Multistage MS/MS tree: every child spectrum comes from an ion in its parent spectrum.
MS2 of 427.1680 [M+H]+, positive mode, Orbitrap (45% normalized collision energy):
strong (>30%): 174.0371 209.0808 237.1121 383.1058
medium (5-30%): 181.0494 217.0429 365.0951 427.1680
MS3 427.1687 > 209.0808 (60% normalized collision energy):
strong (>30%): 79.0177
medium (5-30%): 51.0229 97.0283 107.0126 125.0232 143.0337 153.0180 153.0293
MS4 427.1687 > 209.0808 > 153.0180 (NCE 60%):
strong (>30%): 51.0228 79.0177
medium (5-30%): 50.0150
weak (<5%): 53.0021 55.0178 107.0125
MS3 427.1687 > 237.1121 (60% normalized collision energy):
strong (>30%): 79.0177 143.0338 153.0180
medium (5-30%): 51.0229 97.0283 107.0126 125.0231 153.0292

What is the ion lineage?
C23H27N2O4S+ -(C12H14N2S)-> C11H13O4+ -(C4H8)-> C7H5O4+
C23H27N2O4S+ -(C10H10N2S)-> C13H17O4+
What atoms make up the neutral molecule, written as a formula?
C23H26N2O4S
Putative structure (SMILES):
c1(-c2ccsc2)cncc(CNC(=O)c2cc(OCC)c(OCC)c(OCC)c2)c1
